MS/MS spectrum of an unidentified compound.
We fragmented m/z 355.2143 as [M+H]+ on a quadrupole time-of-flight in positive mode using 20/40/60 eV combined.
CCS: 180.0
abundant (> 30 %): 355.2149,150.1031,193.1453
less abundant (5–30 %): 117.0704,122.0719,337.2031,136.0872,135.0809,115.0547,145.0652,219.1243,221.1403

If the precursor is [M+H]+, then M = 355.2143 - 1.0073 = 354.2070 Da.
Filtering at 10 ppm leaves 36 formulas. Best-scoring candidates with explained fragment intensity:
C17H27FN4O3 +0.9 ppm, 100%
C20H26N4O2 +4.1 ppm, 100%
C15H27ClN8 +6.5 ppm, 92%
C13H23FN10O +8.4 ppm, 100%
Tie-break: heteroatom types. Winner C20H26N4O2 (+4.1 ppm, RDBE 10); runner-up C17H27FN4O3 needs more element kinds.
Taking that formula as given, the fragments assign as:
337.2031 C20H25N4O+, loss of water (H2O)
193.1453 C10H17N4+, loss of C10H10O2
150.1031 C8H12N3+, loss of C12H15NO2
145.0652 C10H9O+, loss of C10H18N4O
136.0872 C7H10N3+, loss of C13H17NO2
135.0809 C9H11O+, loss of C11H16N4O
122.0719 C6H8N3+, loss of C14H19NO2
117.0704 C9H9+, loss of C11H18N4O2
115.0547 C9H7+, loss of C11H20N4O2
These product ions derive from N1(c2ccc(C)nn2)CCCN(C(=O)C(C)(O)Cc2ccccc2)CC1, molecular formula C20H26N4O2.
